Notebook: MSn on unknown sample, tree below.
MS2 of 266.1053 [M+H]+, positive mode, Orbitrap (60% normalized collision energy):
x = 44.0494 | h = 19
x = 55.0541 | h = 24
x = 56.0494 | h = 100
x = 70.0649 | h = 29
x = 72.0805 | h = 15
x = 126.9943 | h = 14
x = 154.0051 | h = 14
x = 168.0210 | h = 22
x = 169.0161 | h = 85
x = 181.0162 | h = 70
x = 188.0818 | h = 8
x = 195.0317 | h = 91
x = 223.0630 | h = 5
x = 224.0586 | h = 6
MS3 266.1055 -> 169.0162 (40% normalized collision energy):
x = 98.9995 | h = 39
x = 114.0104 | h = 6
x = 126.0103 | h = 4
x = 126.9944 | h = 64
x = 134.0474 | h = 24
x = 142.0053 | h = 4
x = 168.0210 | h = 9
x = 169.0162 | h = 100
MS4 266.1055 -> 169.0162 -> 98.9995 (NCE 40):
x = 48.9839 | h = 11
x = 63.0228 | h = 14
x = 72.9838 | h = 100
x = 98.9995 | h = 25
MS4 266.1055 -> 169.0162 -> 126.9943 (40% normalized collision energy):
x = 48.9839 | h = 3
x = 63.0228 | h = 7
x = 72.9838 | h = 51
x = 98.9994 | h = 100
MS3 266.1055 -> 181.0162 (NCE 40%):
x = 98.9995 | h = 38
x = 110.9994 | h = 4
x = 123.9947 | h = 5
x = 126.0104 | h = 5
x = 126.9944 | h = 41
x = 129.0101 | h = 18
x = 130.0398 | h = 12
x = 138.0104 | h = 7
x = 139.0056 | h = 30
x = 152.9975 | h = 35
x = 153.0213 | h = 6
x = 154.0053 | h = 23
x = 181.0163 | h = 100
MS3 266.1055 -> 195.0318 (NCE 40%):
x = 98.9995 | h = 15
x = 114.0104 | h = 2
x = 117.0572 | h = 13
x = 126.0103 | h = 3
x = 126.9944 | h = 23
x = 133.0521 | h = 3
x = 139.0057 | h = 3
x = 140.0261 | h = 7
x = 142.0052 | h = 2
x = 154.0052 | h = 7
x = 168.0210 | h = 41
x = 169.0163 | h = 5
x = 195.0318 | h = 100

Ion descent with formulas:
C13H17ClN3O+ -(C6H11N)-> C7H6ClN2O+ -(CH2N2)-> C6H4ClO+
C13H17ClN3O+ -(C5H11N)-> C8H6ClN2O+
C13H17ClN3O+ -(C4H9N)-> C9H8ClN2O+
FORMULA: C13H16ClN3O
SMILES: CC1CCN(c2nc3cc(Cl)ccc3o2)CCN1
